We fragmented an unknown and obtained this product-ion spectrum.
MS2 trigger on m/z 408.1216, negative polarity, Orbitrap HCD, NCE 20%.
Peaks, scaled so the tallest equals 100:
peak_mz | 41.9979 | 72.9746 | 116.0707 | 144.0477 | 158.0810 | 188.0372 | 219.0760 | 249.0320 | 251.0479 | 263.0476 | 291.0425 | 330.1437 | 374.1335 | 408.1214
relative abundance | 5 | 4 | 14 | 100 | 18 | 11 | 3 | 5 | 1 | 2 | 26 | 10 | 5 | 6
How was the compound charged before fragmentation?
[M-H]-
Precursor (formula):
C18H22N3O6S-
Fingerprint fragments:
41.9979 = cyanate
What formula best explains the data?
C18H23N3O6S
Unsaturation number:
9
Compound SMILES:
COc1cc2[nH]c(CSCC(=O)NC(C(=O)O)C(C)C)nc(=O)c2cc1OC
Which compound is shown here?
rac-(2S)-2-[[2-[(6,7-dimethoxy-4-oxo-3H-quinazolin-2-yl)methylsulfanyl]acetyl]amino]-3-methyl-butanoic acid
